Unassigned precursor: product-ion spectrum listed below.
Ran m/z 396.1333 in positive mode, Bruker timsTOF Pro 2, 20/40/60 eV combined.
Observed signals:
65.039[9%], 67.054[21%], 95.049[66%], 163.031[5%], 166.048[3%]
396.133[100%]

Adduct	[M+H]+
Precursor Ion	C19H18F4N3O2+
Fragments	163.031 C8H4FN2O+, 95.049 C6H7O+, 67.054 C5H7+, 65.039 C5H5+
Formula	C19H17F4N3O2
Smiles	CC(C)C#CC(=O)N1CCC(c2nc(-c3cccc(F)c3)no2)(C(F)(F)F)C1
